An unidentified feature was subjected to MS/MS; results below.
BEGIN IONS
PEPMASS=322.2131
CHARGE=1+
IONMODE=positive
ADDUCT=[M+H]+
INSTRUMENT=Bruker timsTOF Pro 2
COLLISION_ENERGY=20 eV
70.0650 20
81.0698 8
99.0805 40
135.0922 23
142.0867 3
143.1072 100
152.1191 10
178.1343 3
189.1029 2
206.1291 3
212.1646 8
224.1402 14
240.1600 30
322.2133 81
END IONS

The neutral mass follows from [M+H]+ as 322.2131 - 1.0073 = 321.2058 Da.
15 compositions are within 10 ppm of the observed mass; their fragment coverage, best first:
C17H27N3O3 +1.8 ppm, 93%
C11H28N7O2P +5.0 ppm, 72%
C10H24FN9O2 +6.6 ppm, 72%
C14H28FN3O4 -1.7 ppm, 65%
C15H32NO4P -3.3 ppm, 65%
The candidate C17H27N3O3 wins on explained fragment intensity; error +1.8 ppm, RDBE 6.
Identify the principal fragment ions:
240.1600 C13H22NO3+, loss of C4H6N2
224.1402 C11H18N3O2+, loss of C6H10O
152.1191 C8H14N3+, loss of C9H14O3
143.1072 C8H15O2+, loss of C9H13N3O
135.0922 C8H11N2+, loss of C9H17NO3
99.0805 C6H11O+, loss of C11H17N3O2
70.0650 C4H8N+, loss of C13H20N2O3; pyrrolinium (proline/pyrrolidine immonium)
Final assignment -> 1-[2-(1-methyl-1H-pyrazol-4-yl)pyrrolidin-1-yl]-2-[(oxan-2-yl)methoxy]propan-1-one, C17H27N3O3, CC(OCC1CCCCO1)C(=O)N1CCCC1c1cnn(C)c1
